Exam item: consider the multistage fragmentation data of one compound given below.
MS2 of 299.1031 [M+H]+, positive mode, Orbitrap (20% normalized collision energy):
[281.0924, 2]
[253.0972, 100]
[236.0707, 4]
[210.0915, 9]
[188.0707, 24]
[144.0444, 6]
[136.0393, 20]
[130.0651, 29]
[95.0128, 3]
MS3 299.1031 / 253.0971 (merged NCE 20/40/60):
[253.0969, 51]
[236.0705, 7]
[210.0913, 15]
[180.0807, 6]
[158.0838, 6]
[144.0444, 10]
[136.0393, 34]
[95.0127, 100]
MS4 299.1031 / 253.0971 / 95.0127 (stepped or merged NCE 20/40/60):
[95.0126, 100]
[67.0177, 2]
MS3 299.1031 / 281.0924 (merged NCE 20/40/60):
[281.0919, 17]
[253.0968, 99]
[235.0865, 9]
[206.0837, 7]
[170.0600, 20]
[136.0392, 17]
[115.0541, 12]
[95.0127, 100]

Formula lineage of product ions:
C16H15N2O4+, minus CH2O2 gives C15H13N2O2+, minus C10H10N2 gives C5H3O2+
C16H15N2O4+, minus H2O gives C16H13N2O3+
Q: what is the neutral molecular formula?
C16H14N2O4
Canonical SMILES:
O=C(NC(Cc1c[nH]c2ccccc12)C(=O)O)c1ccco1
